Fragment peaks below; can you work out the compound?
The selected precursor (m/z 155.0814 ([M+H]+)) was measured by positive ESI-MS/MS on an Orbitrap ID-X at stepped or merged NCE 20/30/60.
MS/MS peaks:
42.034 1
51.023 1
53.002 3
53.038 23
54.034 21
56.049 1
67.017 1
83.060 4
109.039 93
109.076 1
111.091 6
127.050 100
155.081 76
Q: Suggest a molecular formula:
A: C7H10N2O2
Q: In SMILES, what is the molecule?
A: CCn1nc(C)cc1C(=O)O
